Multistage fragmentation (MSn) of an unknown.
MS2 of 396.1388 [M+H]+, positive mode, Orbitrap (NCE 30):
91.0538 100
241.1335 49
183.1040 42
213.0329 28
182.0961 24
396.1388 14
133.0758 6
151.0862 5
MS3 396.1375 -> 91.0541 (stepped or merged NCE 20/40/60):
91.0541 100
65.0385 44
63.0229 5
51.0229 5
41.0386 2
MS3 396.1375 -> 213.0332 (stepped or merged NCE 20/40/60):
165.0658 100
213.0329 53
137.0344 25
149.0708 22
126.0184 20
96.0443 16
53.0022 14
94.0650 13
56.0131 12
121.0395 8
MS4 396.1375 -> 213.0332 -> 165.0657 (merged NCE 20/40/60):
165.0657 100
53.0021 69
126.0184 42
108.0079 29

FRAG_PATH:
C21H22N3O3S+ -(C14H15N3O3S)-> C7H7+
C21H22N3O3S+ -(C13H13N)-> C8H9N2O3S+ -(OS)-> C8H9N2O2+
1. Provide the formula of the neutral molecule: C21H21N3O3S
2. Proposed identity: N-BENZYL-1-OXO-N-PHENYL-1H,2H,3H,4H,5H-PYRROLO[1,2-A][1,4]DIAZEPINE-8-SULFONAMIDE
3. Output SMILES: O=C1NCCCn2cc(S(=O)(=O)N(Cc3ccccc3)c3ccccc3)cc21
